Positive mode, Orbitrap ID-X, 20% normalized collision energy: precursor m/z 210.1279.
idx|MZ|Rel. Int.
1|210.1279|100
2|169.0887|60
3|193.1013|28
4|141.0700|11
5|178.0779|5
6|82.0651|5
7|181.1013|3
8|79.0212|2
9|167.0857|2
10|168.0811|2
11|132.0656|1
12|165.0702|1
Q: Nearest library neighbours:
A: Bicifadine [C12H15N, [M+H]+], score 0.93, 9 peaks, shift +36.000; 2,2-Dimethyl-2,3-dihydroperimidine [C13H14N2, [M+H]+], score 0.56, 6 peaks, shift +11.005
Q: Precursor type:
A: [M+H]+
Q: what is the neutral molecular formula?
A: C15H15N
Q: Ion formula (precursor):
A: C15H16N+
Q: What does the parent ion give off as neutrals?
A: H3N (ammonia) to 193.1013
Q: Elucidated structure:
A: c1ccc2cc(C34CNCC3C4)ccc2c1
Q: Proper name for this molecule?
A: Centanafadine
